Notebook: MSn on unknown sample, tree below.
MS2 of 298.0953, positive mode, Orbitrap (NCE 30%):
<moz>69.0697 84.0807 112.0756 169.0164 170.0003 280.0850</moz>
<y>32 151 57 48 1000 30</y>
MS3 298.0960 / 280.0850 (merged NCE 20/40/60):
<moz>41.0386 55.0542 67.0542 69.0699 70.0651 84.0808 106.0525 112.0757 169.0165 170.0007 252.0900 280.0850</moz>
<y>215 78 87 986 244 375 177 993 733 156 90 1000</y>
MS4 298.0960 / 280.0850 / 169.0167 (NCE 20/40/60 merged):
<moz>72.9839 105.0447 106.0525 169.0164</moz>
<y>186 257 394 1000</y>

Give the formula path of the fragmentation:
C13H17ClN3O3+, minus H2O gives C13H15ClN3O2+, minus C6H9NO gives C7H6ClN2O+
1. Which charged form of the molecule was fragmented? [M+H]+
2. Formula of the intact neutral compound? C13H16ClN3O3
3. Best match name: 5-chloro-6-methoxy-N-(2-oxoazepan-3-yl)pyridine-3-carboxamide
4. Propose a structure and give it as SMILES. COc1ncc(C(=O)NC2CCCCNC2=O)cc1Cl
